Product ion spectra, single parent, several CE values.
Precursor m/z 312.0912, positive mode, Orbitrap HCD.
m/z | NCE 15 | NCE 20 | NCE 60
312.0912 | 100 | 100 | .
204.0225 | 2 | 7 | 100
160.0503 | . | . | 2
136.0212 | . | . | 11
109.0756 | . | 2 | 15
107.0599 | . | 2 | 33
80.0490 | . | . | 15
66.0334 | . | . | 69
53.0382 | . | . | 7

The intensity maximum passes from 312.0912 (C15H14N5OS+) at low energy to 204.0225 (C9H6N3OS+) at high energy.
- By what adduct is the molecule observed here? [M+H]+
- Can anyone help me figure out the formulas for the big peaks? 204.0225 C9H6N3OS+, 109.0756 C6H9N2+, 107.0599 C6H7N2+, 80.0490 C5H6N+
- From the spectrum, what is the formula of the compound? C15H13N5OS
- Structure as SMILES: n1ccccc1-c1csc(NC(=O)c2ncnc(C)c2C)n1
